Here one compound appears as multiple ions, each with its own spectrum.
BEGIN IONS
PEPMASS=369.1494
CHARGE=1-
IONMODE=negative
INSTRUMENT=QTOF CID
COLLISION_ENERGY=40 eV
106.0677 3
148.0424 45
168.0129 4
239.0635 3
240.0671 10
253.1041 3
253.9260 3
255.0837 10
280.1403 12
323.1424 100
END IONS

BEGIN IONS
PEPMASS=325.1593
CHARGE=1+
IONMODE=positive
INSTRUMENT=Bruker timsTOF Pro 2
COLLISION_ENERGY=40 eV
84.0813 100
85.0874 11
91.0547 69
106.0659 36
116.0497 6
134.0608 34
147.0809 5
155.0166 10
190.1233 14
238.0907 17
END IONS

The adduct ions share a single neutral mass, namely 324.1512 from 369.1494 as [M+HCOO]-; 324.1520 from 325.1593 as [M+H]+.
Q: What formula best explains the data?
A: C16H24N2O3S
Q: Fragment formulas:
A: from the [M+HCOO]- precursor, 323.1424 C16H23N2O3S-, 168.0129 C7H6NO2S-, 148.0424 C5H10NO2S-
Q: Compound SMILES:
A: CCCC(=O)NCc1cccc(S(=O)(=O)N2CCCCC2)c1
Q: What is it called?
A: N-{[3-(piperidine-1-sulfonyl)phenyl]methyl}butanamide
